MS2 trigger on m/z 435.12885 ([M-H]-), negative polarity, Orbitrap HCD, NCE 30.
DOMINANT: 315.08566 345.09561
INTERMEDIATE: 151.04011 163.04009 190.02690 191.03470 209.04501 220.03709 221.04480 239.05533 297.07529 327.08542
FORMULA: C21H24O10
SMILES: O=C(c1ccc(O)c(C2OC(CO)C(O)C(O)C2O)c1O)C(O)Cc1ccc(O)cc1
NAME: Coatlin A
REPORTED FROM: Pterocarpus marsupium, Crotalaria trichotoma
